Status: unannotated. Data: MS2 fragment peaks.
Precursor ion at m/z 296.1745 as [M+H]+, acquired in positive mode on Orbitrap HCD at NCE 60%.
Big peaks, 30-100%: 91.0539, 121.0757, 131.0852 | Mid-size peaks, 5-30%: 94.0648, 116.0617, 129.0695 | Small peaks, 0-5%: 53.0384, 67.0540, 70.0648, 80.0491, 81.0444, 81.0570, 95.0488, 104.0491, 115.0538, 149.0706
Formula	C18H21N3O
Smiles	n1cc2c([nH]1)CCC(C(=O)N1CCCC1c1ccccc1)C2
